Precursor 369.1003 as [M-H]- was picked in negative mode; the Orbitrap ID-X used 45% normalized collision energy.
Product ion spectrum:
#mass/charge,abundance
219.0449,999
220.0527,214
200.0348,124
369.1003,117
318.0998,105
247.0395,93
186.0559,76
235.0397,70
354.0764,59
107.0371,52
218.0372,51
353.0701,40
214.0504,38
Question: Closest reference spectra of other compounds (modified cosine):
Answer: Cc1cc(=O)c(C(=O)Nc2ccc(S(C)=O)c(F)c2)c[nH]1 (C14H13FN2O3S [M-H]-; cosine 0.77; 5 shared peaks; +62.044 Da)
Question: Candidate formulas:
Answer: C11H23N4O6PS (0.0 ppm), C15H24F2O4S2 (-2.2 ppm), C20H19ClN2O3 (-2.3 ppm), C15H21F3O5S (+3.8 ppm), C9H14F4N10S (+4.3 ppm); 67 CHNOPSFCl formulas within 5 ppm
Question: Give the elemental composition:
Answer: C20H19ClN2O3
Question: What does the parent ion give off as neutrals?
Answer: CH3 (a methyl radical) to 354.0764
Question: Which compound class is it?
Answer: Benzene and substituted derivatives / Anilides
Question: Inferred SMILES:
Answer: COc1ccc(NC(=O)c2ccc(NC3=C(C)C(=O)CC3)c(Cl)c2)cc1
